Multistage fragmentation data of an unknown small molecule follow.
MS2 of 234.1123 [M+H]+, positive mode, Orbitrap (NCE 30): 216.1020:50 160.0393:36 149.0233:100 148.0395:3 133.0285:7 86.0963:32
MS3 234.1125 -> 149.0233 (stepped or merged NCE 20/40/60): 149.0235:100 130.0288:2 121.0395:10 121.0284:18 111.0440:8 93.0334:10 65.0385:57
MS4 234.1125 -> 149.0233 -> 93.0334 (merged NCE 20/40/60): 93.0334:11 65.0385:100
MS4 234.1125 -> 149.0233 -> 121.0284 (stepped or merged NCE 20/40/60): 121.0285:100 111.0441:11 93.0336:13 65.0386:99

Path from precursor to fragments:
C13H16NO3+ -(C5H11N)-> C8H5O3+ -(C2O2)-> C6H5O+
C13H16NO3+ -(C5H11N)-> C8H5O3+ -(CO)-> C7H5O2+
Elemental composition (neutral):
C13H15NO3
Structure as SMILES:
O=C(O)c1ccccc1C(=O)N1CCCCC1
